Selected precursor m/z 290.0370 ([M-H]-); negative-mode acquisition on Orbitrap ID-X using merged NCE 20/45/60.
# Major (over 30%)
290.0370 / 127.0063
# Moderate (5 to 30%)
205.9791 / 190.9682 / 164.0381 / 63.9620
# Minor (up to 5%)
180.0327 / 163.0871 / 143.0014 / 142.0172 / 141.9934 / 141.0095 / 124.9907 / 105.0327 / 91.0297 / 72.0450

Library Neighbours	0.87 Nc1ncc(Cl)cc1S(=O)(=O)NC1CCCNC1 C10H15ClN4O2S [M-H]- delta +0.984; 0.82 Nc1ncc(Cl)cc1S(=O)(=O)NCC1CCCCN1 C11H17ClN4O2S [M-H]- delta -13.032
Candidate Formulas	C10H14ClN3O3S (-0.6 ppm), C8H16ClFNO5P (+1.4 ppm), C8H8ClF2N7O (-1.4 ppm); 26 CHNOPSFCl formulas within 5 ppm
Formula	C10H14ClN3O3S
Fragments	205.9791 C5H5ClN3O2S-, 190.9682 C5H4ClN2O2S-, 164.0381 C5H10NO3S-, 127.0063 C5H4ClN2-, 63.9620 O2S-
Smiles	CC1(NS(=O)(=O)c2cc(Cl)cnc2N)CCOC1
